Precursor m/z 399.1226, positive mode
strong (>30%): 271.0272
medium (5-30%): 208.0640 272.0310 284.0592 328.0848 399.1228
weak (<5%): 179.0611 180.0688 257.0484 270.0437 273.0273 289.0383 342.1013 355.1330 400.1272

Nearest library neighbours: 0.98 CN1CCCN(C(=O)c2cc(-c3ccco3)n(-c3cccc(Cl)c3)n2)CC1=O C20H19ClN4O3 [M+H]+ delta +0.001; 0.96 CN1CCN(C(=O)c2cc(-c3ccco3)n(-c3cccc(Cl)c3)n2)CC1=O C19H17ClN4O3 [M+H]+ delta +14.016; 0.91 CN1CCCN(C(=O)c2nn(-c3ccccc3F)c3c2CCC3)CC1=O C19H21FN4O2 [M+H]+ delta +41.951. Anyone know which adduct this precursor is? [M+H]+. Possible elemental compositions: C20H19ClN4O3 (+1.9 ppm), C14H20ClN8O2P (+4.5 ppm), C18H23O8P (+5.7 ppm), C15H17ClF2N8O (-7.2 ppm); 187 CHNOPSFCl formulas within 10 ppm. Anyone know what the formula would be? C20H19ClN4O3. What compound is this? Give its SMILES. CN1CCCN(C(=O)c2cc(-c3ccco3)n(-c3ccc(Cl)cc3)n2)CC1=O. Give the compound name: 4-[1-(4-chlorophenyl)-5-(furan-2-yl)-1H-pyrazole-3-carbonyl]-1-methyl-1,4-diazepan-2-one. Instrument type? Bruker timsTOF Pro 2. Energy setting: 40 eV. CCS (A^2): 193.1.
